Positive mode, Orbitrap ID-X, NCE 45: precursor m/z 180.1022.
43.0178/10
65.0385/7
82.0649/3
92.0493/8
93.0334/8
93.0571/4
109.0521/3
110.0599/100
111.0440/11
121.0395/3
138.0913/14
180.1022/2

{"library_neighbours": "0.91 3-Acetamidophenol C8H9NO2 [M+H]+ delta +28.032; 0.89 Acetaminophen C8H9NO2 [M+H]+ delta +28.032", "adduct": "[M+H]+", "neutral_mass": "179.0946", "formula": "C10H13NO2", "neutral_losses": "C2H2O (ketene) to 138.0913", "class": "Anilides", "groups": "amide; benzene ring", "name": "phenacetin", "smiles": "CCOc1ccc(NC(C)=O)cc1"}
